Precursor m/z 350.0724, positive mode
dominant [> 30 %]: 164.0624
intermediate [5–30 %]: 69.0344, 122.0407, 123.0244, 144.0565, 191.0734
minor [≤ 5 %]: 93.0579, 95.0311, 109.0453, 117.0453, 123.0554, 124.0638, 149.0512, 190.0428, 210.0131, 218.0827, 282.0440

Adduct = [M+H]+
Neutral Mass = 349.0645
Formula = C14H12FN5O3S
Smiles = O=S(=O)(Cc1noc(C2CC2)n1)c1nnc(-c2ccccc2F)[nH]1
Instrument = Bruker timsTOF Pro 2
Collision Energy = 40 eV
Ccs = 176.8
